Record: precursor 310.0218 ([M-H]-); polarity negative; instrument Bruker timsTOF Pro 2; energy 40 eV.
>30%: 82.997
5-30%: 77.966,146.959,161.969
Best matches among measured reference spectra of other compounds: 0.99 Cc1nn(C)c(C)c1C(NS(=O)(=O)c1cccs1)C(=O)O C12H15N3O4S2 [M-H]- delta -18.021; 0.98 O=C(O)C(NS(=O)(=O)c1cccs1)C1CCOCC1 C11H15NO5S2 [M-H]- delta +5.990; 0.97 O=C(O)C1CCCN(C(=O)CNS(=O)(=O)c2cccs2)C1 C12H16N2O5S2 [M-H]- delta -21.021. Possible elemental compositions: C9H10FNO10 (+0.7 ppm), C11H7F2N5O2S (+0.7 ppm), C13H13NO4S2 (+1.5 ppm), C7H11Cl2N7O3 (-3.1 ppm), C15H15Cl2NS (-3.7 ppm); 67 CHNOPSFCl formulas within 10 ppm. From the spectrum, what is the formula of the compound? C13H13NO4S2. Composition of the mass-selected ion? C13H12NO4S2-. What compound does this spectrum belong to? 3-phenyl-2-(thiophene-2-sulfonamido)propanoic acid. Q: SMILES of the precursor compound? O=C(O)C(Cc1ccccc1)NS(=O)(=O)c1cccs1.
